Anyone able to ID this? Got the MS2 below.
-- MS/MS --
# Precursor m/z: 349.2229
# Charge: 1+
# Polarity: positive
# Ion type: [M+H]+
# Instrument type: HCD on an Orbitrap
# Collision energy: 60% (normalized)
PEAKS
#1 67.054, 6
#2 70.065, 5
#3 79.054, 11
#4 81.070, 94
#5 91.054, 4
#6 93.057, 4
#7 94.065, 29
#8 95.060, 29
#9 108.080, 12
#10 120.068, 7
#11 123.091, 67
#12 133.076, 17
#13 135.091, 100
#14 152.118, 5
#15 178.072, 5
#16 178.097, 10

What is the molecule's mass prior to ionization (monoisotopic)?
348.2161
Determine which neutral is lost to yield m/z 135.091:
C10H18N2O3
What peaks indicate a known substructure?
70.065 = pyrrolinium (proline/pyrrolidine immonium)
What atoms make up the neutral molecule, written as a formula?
C18H28N4O3
From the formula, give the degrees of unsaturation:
7
Identify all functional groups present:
ester, urea, pyrrolidine, pyrazole
Structure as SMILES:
CCOC(=O)C1CCC(NC(=O)N2CCC(c3cnn(C)c3)C2)CC1
